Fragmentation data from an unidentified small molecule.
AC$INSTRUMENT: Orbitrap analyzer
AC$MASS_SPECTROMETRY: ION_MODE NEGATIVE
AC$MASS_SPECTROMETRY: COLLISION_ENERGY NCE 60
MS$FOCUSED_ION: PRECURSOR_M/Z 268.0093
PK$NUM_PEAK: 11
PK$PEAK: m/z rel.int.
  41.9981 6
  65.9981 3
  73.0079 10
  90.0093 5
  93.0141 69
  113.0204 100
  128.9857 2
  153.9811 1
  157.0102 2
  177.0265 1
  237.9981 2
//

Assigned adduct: [M-H]-. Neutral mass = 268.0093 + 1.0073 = 269.0166 Da.
19 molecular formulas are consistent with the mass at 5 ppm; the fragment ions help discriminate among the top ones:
C10H6F2N3O2P 0.0 ppm, 100%
C11H6ClF2N3O -0.6 ppm, 100%
C7H7F3N3O3P -4.2 ppm, 99%
Fragment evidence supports C11H6ClF2N3O and C10H6F2N3O2P equally; accepted formula C11H6ClF2N3O at -0.6 ppm with RDBE 9.
Given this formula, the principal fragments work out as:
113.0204 C6H3F2-, loss of C5H2ClN3O
93.0141 C6H2F-, loss of C5H3ClFN3O
90.0093 C4N3-, loss of C7H5ClF2O
73.0079 C6H-, loss of C5H4ClF2N3O
41.9981 CNO-, loss of C10H5ClF2N2; cyanate
Each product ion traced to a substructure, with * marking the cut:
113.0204 *c1ccc(F)c(F)c1
90.0093 *Nc1cnc(*)nc1
Structure: n1cc(NC(=O)c2ccc(F)c(F)c2)cnc1Cl (C11H6ClF2N3O).
